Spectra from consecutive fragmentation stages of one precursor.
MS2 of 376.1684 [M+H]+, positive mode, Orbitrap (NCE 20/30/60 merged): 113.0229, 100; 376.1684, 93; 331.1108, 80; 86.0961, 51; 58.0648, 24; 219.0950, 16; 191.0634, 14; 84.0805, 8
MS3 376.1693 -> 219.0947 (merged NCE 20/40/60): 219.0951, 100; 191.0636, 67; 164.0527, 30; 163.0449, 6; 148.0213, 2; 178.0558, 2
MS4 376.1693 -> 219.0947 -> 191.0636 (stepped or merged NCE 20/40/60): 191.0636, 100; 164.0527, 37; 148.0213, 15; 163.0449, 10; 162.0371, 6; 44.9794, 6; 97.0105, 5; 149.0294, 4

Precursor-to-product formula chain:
C19H26N3O3S+ -(C7H11NO3)-> C12H15N2S+ -(C2H4)-> C10H11N2S+
- Provide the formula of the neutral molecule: C19H25N3O3S
- SMILES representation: Cc1cc(C)c2nc(N(CCCN(C)C)C(=O)C3=COCCO3)sc2c1
